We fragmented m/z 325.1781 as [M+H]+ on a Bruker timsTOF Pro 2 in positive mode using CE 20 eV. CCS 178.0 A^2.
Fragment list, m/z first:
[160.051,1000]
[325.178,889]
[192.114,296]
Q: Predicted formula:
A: C17H20N6O
Q: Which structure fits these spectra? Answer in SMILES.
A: Cc1ccn2ncc(C(=O)N3CCCC(c4cc(C)[nH]n4)C3)c2n1
